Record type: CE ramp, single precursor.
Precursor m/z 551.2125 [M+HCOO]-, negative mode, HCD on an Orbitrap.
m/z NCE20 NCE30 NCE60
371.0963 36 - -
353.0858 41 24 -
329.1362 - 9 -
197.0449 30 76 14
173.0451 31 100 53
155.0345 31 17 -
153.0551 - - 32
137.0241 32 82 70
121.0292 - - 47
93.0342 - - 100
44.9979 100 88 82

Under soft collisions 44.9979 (CHO2-) leads; under hard collisions 93.0342 (C6H5O-) leads.
Formula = C26H34O10
Class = Phenylpropanoids and polyketides > 2-arylbenzofuran flavonoids
Np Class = Shikimates and Phenylpropanoids > Lignans > Neolignans
Smiles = c12cc(CCCO)cc(OC)c1OC(c1ccc(OC3OC(C)C(O)C(O)C3O)c(OC)c1)C2CO
Name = Icariside E4
Reported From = Acer truncatum, Acer saccharum
